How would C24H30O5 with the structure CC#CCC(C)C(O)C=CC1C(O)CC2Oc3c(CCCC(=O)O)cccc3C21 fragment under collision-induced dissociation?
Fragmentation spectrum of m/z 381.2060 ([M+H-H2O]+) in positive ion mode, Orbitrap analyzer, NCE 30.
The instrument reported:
121.1011 999
145.1013 431
217.0866 416
123.0804 276
251.1077 237
199.0755 211
291.1396 196
157.1012 188
95.0854 178
163.1116 170
159.1168 167
269.1183 164
